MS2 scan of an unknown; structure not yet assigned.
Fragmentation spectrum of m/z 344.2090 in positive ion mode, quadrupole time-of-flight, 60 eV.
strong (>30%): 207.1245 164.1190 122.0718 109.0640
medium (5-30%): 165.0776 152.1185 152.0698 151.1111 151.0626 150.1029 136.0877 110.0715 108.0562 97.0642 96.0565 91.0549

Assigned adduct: [M+H]+. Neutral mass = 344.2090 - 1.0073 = 343.2017 Da.
Formula: C18H25N5O2, +2.6 ppm, RDBE 9 (one of 28 candidates at 10 ppm).
Explained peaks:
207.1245 C10H15N4O+, loss of C8H11NO
164.1190 C9H14N3+, loss of C9H12N2O2
152.1185 C8H14N3+, loss of C10H12N2O2
136.0877 C7H10N3+, loss of C11H16N2O2
122.0718 C6H8N3+, loss of C12H18N2O2
109.0640 C7H9O+, loss of C11H17N5O
108.0562 C5H6N3+, loss of C13H20N2O2
Product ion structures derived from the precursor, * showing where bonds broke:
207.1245 *C(=O)NCCc1nnc2n1CCCCC2
164.1190 *CCc1nnc2n1CCCCC2
152.1185 *Cc1nnc2n1CCCCC2
136.0877 *c1nnc2n1CCCCC2
Confirmed: COc1ccccc1CNC(=O)NCCc1nnc2n1CCCCC2 (C18H25N5O2).
